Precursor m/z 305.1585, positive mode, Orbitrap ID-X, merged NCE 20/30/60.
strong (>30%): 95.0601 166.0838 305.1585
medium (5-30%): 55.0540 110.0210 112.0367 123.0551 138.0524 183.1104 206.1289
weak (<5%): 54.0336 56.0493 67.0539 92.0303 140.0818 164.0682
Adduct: [M+H]+
Formula: C13H19F3N4O
Smiles: Cn1cc(CC(=O)NC2CCN(CC(F)(F)F)CC2)cn1
